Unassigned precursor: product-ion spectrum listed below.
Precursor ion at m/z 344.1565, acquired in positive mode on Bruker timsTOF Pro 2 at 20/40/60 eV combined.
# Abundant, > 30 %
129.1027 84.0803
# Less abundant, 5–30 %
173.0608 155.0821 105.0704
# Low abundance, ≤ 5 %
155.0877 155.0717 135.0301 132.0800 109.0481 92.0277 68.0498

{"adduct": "[M+H]+", "formula": "C16H20F3N3O2", "smiles": "O=C(NCC(c1ccccc1)C(F)(F)F)NC1CCCCNC1=O"}
